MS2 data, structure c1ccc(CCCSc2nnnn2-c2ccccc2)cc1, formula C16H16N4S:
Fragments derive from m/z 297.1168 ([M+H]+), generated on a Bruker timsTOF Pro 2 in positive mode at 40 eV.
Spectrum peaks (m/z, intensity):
strong (>30%): 91.0545 [C7H7+] 123.0268
medium (5-30%): 93.0578 117.0701 [C9H9+] 118.0532 149.0426 [C9H9S+] 151.0332
weak (<5%): 109.0113
Ion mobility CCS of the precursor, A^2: 164.4
